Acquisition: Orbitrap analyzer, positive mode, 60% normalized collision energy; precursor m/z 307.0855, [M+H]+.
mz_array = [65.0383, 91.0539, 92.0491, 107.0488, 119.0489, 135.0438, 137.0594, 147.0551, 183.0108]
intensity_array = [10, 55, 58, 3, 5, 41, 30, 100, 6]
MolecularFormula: C13H14N4O3S
Which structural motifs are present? sulfonamide; benzene ring
SMILES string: O=S(=O)(c1ccc2c(c1)CCO2)N1CC(n2nccn2)C1
